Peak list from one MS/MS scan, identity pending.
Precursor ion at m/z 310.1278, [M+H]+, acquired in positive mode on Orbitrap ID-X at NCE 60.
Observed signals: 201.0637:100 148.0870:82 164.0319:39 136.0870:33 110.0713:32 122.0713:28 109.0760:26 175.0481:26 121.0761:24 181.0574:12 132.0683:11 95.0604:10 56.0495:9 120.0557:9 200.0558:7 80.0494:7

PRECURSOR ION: C14H15F3N5+
FORMULA: C14H14F3N5
RDBE: 9
SMILES: Cc1cc(NC2CN(c3cc(C(F)(F)F)ccn3)C2)ncn1
